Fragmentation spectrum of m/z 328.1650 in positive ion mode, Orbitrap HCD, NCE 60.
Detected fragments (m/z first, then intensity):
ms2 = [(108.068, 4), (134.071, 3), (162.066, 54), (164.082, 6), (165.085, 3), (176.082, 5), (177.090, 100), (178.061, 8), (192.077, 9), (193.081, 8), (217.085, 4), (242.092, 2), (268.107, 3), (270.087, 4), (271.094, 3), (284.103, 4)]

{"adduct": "[M+H]+", "formula": "C18H21N3O3", "precursor_ion": "C18H22N3O3+", "fragments": "284.103 C15H14N3O3+; 270.087 C14H12N3O3+; 192.077 C9H10N3O2+; 178.061 C8H8N3O2+; 177.090 C9H11N3O+; 176.082 C9H10N3O+; 164.082 C8H10N3O+; 162.066 C8H8N3O+", "smiles": "CCCOc1cccc(Oc2cc3c(cc2N)n(C)c(=O)n3C)c1"}
